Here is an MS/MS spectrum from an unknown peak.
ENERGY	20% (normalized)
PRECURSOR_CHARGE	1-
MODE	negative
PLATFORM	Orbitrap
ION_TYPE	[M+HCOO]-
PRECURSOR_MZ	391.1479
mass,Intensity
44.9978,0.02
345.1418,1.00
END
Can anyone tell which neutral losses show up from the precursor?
CH2O2 (formic acid from the adduct) to 345.1418
Formula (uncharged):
C19H20F2N2O2
Enter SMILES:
CC(C)(CNC(=O)c1cccc(F)c1)CNC(=O)c1cccc(F)c1
Putative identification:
3-fluoro-N-{3-[(3-fluorobenzoyl)amino]-2,2-dimethylpropyl}benzamide
